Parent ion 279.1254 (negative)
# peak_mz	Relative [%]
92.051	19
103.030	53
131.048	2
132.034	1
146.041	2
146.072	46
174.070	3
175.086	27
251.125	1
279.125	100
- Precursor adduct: [M-H]-
- Determine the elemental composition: C16H16N4O
- Assigned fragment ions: 175.086 C10H11N2O-; 146.072 C8H8N3-; 103.030 C6H3N2-; 92.051 C6H6N-
- Give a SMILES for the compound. CC(CNc1ccccc1)NC(=O)c1ccc(C#N)cn1
- Instrument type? Bruker timsTOF Pro 2
- Energy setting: stepped 20/40/60 eV
- CCS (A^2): 171.2
